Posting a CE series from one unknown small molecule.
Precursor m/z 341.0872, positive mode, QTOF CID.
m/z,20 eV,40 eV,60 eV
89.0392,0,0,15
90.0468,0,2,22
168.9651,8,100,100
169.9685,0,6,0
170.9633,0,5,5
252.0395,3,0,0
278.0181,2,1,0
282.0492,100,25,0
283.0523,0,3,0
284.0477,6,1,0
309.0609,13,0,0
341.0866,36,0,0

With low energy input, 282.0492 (C13H17BrNO+) is the prominent product ion; with high energy input, 168.9651 (C7H6Br+) is.
- What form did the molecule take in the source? [M+H]+
- Which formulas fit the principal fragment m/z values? 309.0609 C14H18BrN2O+, 282.0492 C13H17BrNO+, 168.9651 C7H6Br+, 90.0468 C7H6+, 89.0392 C7H5+
- Formula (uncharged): C15H21BrN2O2
- Molecular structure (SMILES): O=C(NC)C1(COC)CCCN1Cc1ccccc1Br
